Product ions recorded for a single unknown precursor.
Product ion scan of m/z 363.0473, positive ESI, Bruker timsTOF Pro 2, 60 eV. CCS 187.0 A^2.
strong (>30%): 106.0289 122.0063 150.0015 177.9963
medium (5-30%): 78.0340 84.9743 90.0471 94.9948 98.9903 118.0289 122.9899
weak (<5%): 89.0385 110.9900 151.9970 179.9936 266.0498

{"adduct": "[M+H]+", "neutral_mass": "362.0395", "precursor_ion": "C16H15N2O4S2+", "fragments": "177.9963 C8H4NO2S+; 150.0015 C7H4NOS+; 122.9899 C6H3OS+; 122.0063 C6H4NS+; 90.0471 C7H6+", "formula": "C16H14N2O4S2", "rdbe": "11", "groups": "amide, benzene ring, furan, thiazole", "smiles": "Cc1cc(NC(=O)c2csc(-c3ccoc3)n2)ccc1S(C)(=O)=O", "name": "2-(furan-3-yl)-N-(4-methanesulfonyl-3-methylphenyl)-1,3-thiazole-4-carboxamide"}
